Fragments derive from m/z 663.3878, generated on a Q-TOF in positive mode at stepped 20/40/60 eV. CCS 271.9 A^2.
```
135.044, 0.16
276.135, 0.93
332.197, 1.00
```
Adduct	[2M+H]+
Neutral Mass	331.1896
Formula	C18H25N3O3
Fragments	332.197 C18H26N3O3+; 276.135 C14H18N3O3+; 135.044 C8H7O2+
Smiles	CC(C)(C)OC(=O)c1ccc(CNc2nnc(C(C)(C)C)o2)cc1
